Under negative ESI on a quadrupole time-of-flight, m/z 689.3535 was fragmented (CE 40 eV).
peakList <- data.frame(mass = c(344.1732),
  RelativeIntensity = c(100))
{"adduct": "[2M-H]-", "neutral_mass": "345.1801", "formula": "C17H23N5O3", "precursor_ion": "C34H45N10O6-", "fragments": "344.1732 C17H22N5O3-"}
